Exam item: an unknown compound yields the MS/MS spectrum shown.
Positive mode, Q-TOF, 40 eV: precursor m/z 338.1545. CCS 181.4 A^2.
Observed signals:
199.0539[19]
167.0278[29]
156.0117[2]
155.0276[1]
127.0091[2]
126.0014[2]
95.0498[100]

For [M+H]+ the neutral molecule weighs 338.1545 - 1.0073 = 337.1472.
formula_candidates=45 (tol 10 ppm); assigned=C16H23N3O3S; error=+3.6 ppm; rdbe=7
What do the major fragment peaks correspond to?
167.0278 C7H7N2OS+, loss of C9H17NO2
95.0498 C6H7O+, loss of C10H17N3O2S
Give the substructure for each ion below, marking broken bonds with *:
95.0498 *Cc1ccc(C)o1
Confirmed: c1(C(=O)N(CCN(C)C)Cc2ccc(C)o2)csc(COC)n1 (C16H23N3O3S).
